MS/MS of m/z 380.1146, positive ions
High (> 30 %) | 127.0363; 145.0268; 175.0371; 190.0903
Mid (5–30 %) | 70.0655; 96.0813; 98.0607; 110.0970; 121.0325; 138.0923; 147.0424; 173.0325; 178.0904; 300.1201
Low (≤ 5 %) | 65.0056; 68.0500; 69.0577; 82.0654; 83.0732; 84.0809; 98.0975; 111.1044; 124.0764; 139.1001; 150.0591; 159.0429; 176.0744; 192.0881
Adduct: [M+H]+
Formula: C16H20F3NO4S
Fragments: 190.0903 C8H16NO2S+; 178.0904 C7H16NO2S+; 175.0371 C8H6F3O+; 147.0424 C7H6F3+; 145.0268 C7H4F3+; 121.0325 C4H9O2S+; 98.0607 C5H8NO+; 70.0655 C4H8N+
Smiles: C(Oc1ccc(C(F)(F)F)cc1)C(=O)N(C(C)CS(C)(=O)=O)C1CC1
Name: N-cyclopropyl-N-(1-methanesulfonylpropan-2-yl)-2-[4-(trifluoromethyl)phenoxy]acetamide
Instrument: Bruker timsTOF Pro 2
Collision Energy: 40 eV
Ccs: 184.9
